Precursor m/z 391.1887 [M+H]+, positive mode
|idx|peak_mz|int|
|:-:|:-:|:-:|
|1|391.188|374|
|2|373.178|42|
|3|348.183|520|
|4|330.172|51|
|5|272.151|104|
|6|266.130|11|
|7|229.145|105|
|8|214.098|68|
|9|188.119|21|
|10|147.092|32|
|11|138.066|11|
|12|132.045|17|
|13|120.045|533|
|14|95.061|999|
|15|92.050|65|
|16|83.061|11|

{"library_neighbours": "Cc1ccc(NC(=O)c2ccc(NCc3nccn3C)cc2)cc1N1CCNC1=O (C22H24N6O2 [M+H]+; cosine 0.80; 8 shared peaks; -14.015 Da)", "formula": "C21H22N6O2", "smiles": "N(C(=O)c1ccc(NCc2nccn2C)cc1)c1ccc2c(c1)N(C(N)=O)CC2", "instrument": "Bruker timsTOF Pro 2", "collision_energy": "stepped 20/40/60 eV", "ccs": "189.4"}
